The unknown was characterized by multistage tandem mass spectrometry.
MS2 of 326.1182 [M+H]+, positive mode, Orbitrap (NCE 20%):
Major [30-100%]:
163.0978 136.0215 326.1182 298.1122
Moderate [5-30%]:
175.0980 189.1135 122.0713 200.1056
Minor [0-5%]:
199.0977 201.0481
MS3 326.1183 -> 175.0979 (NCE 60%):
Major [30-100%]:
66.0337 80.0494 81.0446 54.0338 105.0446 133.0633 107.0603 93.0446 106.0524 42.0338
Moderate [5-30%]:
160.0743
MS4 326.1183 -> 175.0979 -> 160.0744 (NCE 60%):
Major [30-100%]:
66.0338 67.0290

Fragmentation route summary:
C15H16N7S+ -(C6H5N3S)-> C9H11N4+ -(CH3)-> C8H8N4+
What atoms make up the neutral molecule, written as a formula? C15H15N7S. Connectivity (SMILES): Cc1cc(NCc2cn(-c3cccs3)nn2)n2nc(C)cc2n1.
